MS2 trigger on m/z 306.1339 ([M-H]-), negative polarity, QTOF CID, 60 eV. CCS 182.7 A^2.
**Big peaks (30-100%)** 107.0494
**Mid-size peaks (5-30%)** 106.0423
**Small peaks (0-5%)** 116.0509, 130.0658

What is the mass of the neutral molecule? 307.1420
Which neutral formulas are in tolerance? C16H21NO5 (-2.6 ppm), C13H22FNO6 (-6.3 ppm), C9H21ClF3N5O (+8.2 ppm); 26 CHNOPSFCl formulas within 10 ppm
Formula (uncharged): C16H21NO5
Fragment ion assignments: 116.0509 C8H6N-, 107.0494 C7H7O-, 106.0423 C7H6O-
Annotated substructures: carboxylic acid, amide, benzene ring, morpholine
What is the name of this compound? 4-[2-(2-methylphenoxy)butanoyl]morpholine-2-carboxylic acid
Structure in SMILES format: N1(C(=O)C(CC)Oc2ccccc2C)CCOC(C(=O)O)C1
